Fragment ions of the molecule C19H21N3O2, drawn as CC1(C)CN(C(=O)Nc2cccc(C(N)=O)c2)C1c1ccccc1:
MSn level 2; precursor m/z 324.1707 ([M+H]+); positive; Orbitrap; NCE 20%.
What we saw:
mz | Abund | ion
58.0651 | 8 | 
105.0698 | 7 | 
149.0709 | 4 | C8H9N2O+
163.0503 | 100 | C8H7N2O2+
175.0504 | 20 | C9H7N2O2+
192.0769 | 68 | C9H10N3O2+
307.1445 | 10 | C19H19N2O2+
324.1722 | 4 | C19H22N3O2+
